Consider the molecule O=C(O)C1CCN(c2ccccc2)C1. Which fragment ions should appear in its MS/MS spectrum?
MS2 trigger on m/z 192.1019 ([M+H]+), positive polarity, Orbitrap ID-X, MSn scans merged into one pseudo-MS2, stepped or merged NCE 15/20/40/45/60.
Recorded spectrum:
# big peaks (above 30% of base peak)
51.0229 [C4H3+]	106.0650 [C7H8N+]	144.0807 [C10H10N+]	146.0963 [C10H12N+]	192.1018 [C11H14NO2+]
# mid-size peaks (5-30%)
77.0385 [C6H5+]	95.0490	104.0494 [C7H6N+]
